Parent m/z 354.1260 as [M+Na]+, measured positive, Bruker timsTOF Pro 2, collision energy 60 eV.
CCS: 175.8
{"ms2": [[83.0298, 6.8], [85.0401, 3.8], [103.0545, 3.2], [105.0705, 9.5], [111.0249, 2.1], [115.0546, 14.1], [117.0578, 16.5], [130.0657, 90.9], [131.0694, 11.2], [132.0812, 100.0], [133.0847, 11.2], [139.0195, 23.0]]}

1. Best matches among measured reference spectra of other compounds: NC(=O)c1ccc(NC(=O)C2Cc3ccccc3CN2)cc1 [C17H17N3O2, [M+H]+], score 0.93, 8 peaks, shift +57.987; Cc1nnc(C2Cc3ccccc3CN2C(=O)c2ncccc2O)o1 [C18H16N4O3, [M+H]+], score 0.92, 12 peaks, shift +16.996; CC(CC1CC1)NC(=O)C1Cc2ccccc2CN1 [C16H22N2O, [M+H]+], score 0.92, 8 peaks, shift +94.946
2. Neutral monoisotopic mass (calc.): 331.1366
3. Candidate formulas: C12H16F3N7O (-0.2 ppm), C14H22FN3O3S (+0.6 ppm), C14H19F6NO (-0.9 ppm), C15H23FNO4P (+5.8 ppm), C9H25N5O4S2 (+6.0 ppm); 52 CHNOPSFCl formulas within 10 ppm
4. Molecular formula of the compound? C14H22FN3O3S
5. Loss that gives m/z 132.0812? C5H12FN2NaO3S
6. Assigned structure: CN(C)C(CNS(=O)(=O)N1CCOCC1)c1cccc(F)c1
